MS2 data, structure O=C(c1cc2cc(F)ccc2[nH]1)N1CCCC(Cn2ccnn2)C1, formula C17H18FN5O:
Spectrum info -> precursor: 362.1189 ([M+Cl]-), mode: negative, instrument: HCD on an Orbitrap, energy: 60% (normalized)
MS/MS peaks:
134.0405 100 C8H5FN-
68.0248 94 C2H2N3-
133.0327 32 C8H4FN-
257.1089 27 C15H14FN2O-
147.0484 22
41.9980 13 CNO-
189.0461 9
191.0620 7
